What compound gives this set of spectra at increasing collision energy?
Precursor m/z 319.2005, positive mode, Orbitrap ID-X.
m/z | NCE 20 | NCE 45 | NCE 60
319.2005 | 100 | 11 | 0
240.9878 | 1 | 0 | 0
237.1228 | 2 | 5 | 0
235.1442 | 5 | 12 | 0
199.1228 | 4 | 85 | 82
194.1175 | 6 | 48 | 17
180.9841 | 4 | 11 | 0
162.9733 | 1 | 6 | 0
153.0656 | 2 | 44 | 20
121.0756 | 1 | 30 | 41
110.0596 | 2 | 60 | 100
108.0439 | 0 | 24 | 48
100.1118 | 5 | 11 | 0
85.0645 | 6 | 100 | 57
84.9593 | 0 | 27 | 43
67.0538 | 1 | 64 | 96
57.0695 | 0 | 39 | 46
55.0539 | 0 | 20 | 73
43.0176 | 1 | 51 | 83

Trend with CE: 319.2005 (C18H27N2O3+) dominant early, 110.0596 (C6H8NO+) dominant late.
1. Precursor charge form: [M+H]+
2. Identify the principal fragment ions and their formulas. 235.1442 C13H19N2O2+, 199.1228 C13H15N2+, 194.1175 C11H16NO2+, 153.0656 C7H9N2O2+, 121.0756 C7H9N2+, 110.0596 C6H8NO+, 108.0439 C6H6NO+, 100.1118 C6H14N+
3. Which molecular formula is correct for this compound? C18H26N2O3
4. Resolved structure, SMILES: O=C(Nc1ccc(OCC2CCCO2)cc1)NC1CCCCC1
